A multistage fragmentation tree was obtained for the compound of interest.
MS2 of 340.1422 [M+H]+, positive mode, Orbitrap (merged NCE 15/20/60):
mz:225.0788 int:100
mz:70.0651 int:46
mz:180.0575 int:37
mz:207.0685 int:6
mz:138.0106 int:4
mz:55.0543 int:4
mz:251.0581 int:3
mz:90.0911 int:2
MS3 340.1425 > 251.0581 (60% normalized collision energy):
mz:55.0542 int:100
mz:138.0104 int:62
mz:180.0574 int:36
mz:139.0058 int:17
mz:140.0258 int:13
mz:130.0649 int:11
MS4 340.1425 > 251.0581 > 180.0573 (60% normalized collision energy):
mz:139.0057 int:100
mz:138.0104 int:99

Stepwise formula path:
C16H23ClN3O3+ -(C4H11NO)-> C12H12ClN2O2+ -(C2HNO2)-> C10H11ClN+
So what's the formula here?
C16H22ClN3O3
Structure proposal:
CCC(CO)NC(=O)NC1CCCN(c2ccccc2Cl)C1=O
